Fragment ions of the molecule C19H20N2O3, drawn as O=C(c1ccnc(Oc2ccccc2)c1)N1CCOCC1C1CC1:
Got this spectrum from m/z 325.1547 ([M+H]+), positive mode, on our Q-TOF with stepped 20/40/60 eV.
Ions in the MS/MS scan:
over 30%: 325.157 [C19H21N2O3+]. 5 to 30%: 171.069 [C11H9NO+], 172.076 [C11H10NO+], 185.085 [C12H11NO+]. up to 5%: 104.051 [C7H6N+], 115.055, 142.066 [C10H8N+], 143.073 [C10H9N+], 198.056 [C12H8NO2+], 198.091 [C13H12NO+], 200.073 [C12H10NO2+], 213.104 [C13H13N2O+], 214.090 [C13H12NO2+], 241.098 [C14H13N2O2+].
CCS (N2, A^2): 180.3
